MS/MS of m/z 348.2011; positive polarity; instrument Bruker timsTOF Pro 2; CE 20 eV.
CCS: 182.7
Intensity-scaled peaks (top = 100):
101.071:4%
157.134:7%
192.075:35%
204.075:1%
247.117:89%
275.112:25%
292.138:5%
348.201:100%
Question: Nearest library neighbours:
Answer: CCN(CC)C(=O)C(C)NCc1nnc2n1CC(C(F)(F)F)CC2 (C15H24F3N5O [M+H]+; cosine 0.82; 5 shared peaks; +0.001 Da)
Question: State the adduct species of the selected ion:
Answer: [M+H]+
Question: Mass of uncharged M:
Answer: 347.1933
Question: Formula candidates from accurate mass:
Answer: C17H28ClF2N3 (-0.5 ppm), C15H24F3N5O (+1.5 ppm), C14H26FN5O4 (-8.8 ppm); 25 CHNOPSFCl formulas within 10 ppm
Question: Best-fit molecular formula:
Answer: C15H24F3N5O
Question: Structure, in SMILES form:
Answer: O=C(NC(C)(C)C)C(C)NCc1nnc2n1CC(C(F)(F)F)CC2
